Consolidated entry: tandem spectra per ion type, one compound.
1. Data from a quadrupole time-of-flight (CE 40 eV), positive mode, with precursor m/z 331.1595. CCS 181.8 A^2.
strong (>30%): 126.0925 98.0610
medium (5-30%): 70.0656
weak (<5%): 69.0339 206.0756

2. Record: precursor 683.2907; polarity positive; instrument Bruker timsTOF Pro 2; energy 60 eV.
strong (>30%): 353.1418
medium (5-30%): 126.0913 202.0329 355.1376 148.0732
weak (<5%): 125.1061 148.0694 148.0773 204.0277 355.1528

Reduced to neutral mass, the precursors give 330.1522 from 331.1595 as [M+H]+; 330.1507 from 683.2907 as [2M+Na]+.
1. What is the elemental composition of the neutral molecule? C17H22N4OS
2. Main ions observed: from the [M+H]+ precursor, 126.0925 C7H12NO+; 98.0610 C5H8NO+; 70.0656 C4H8N+
3. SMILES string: Cc1ccc(-c2nnc(SCCCN3CCCC3=O)n2C)cc1
